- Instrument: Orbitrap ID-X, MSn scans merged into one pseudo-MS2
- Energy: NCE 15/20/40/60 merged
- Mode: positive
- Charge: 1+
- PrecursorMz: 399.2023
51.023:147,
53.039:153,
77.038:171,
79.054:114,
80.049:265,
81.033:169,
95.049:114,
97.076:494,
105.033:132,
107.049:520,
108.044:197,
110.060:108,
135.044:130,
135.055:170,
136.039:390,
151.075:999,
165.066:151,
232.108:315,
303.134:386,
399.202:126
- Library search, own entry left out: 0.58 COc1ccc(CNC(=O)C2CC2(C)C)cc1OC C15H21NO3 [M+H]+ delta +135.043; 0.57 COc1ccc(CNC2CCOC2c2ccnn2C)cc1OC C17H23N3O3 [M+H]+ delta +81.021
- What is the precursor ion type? [M+H]+
- What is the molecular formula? C21H26N4O4
- Resolved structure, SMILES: COc1ccc(CNC(=O)NCC(c2ccco2)n2nc(C)cc2C)cc1OC
